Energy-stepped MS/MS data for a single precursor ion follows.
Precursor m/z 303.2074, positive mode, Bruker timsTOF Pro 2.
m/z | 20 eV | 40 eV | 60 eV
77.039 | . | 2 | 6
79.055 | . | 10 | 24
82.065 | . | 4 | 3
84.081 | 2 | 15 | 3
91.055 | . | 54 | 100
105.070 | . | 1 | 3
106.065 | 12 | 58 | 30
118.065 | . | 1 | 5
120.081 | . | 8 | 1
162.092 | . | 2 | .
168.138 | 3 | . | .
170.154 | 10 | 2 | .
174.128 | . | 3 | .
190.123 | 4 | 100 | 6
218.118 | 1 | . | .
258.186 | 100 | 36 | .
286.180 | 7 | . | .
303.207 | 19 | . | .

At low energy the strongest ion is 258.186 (C17H24NO+), but at high energy 91.055 (C7H7+) outgrows it.
adduct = [M+H]+
fragments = 258.186 C17H24NO+; 190.123 C12H16NO+; 106.065 C7H8N+; 91.055 C7H7+; 84.081 C5H10N+; 79.055 C6H7+
formula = C18H26N2O2
smiles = NC(C(=O)N1CCC(OC2CCCC2)CC1)c1ccccc1
name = 2-amino-1-[4-(cyclopentyloxy)piperidin-1-yl]-2-phenylethan-1-one
